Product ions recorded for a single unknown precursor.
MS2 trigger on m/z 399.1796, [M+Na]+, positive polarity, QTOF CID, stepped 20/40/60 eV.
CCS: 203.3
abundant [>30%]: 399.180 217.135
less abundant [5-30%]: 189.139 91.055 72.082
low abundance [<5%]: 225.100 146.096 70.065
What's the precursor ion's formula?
C22H24N4NaO2+
Fragment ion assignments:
217.135 C13H17N2O+, 189.139 C12H17N2+, 91.055 C7H7+
What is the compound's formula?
C22H24N4O2
Degrees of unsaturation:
13
Does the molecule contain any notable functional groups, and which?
lactam; tertiary amine; benzene ring
Structural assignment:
Cc1ccccc1-c1nc(CN(C)C2CCN(Cc3ccccc3)C2=O)no1
